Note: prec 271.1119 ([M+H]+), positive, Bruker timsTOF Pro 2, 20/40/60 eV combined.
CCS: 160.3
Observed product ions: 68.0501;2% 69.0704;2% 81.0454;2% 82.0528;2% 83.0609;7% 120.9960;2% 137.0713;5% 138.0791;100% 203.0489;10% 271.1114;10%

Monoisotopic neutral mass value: 270.1038
Elemental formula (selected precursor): C12H19N2O3S+
Write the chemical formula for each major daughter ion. 203.0489 C7H11N2O3S+, 138.0791 C7H10N2O+, 137.0713 C7H9N2O+, 83.0609 C4H7N2+
What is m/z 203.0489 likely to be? C7H11N2O3S+
What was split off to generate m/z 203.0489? C5H8
State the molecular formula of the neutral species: C12H18N2O3S
Calc. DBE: 5
What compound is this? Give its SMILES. CC(c1nc(C2CC2)no1)S(=O)(=O)C1CCCC1
